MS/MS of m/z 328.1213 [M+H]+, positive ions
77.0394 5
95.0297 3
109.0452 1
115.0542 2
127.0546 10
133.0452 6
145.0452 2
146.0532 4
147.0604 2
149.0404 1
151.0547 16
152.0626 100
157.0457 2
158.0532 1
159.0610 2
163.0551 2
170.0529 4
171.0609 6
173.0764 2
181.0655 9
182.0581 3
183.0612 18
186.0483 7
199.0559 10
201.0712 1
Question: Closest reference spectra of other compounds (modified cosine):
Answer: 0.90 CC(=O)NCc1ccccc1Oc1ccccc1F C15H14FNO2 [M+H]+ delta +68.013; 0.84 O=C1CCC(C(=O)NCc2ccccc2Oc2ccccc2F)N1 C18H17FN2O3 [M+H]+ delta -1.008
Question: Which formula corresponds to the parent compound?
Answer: C16H14FN5O2
Question: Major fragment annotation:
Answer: 199.0559 C13H8FO+, 183.0612 C13H8F+, 151.0547 C12H7+
Question: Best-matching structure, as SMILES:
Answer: O=C(Cn1cnnn1)NCc1ccccc1Oc1ccccc1F
Question: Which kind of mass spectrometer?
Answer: Bruker timsTOF Pro 2
Question: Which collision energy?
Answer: 60 eV
Question: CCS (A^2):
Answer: 172.0
